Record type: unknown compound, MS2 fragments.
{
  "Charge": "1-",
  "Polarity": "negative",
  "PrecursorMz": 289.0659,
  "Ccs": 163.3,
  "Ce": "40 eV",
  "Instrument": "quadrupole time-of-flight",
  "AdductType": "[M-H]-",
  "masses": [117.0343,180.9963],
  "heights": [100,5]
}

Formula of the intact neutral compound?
C14H14N2O3S
What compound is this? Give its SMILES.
CC1(C)CC1(C#N)NS(=O)(=O)c1cccc2ccoc12
